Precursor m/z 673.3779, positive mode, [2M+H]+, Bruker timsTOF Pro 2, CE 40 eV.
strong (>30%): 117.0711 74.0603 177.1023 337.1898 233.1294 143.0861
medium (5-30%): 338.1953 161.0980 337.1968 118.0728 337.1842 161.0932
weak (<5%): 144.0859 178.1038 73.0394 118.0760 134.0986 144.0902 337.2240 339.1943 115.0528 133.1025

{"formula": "C21H24N2O2", "precursor_ion": "C42H49N4O4+", "fragments": "233.1294 C13H17N2O2+, 177.1023 C10H13N2O+, 161.0980 C11H13O+, 143.0861 C11H11+, 117.0711 C9H9+, 74.0603 C3H8NO+, 73.0394 C2H5N2O+", "rdbe": "11", "name": "3-({bicyclo[4.2.0]octa-1,3,5-trien-7-yl}methyl)-1-(2-phenyloxan-4-yl)urea", "smiles": "C1(NC(=O)NCC2Cc3ccccc32)CCOC(c2ccccc2)C1"}
